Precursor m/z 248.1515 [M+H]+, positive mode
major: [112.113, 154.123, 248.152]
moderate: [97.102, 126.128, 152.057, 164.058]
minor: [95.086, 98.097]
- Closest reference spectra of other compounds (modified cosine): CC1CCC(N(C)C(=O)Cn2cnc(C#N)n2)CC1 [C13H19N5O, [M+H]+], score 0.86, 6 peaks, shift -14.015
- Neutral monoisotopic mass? 247.1433
- Neutral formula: C12H17N5O
- Annotate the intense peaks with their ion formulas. 154.123 C9H16NO+, 126.128 C8H16N+, 112.113 C7H14N+
- Proposed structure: CCC1CCCCN1C(=O)Cn1cnc(C#N)n1
- What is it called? 1-[2-(2-ethylpiperidin-1-yl)-2-oxoethyl]-1H-1,2,4-triazole-3-carbonitrile
- Which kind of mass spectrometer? Bruker timsTOF Pro 2
- CE: 20 eV
